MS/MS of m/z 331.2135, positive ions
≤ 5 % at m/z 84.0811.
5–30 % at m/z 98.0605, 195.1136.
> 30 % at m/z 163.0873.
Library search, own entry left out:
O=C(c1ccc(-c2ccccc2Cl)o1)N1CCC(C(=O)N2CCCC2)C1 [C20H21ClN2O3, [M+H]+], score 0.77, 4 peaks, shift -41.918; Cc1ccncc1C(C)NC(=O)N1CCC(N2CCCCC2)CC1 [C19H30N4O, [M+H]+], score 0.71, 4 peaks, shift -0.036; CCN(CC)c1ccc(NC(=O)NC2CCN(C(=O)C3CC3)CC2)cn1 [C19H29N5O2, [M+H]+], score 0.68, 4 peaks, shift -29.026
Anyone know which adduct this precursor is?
[M+H]+
Calculate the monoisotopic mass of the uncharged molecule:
330.2056
Formula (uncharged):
C18H26N4O2
Deduced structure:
Cn1nc2c(c1C(=O)N1CCC(C(=O)N3CCCC3)C1)CCCC2
Which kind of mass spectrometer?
Bruker timsTOF Pro 2
Which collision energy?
40 eV
Collision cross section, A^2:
181.4
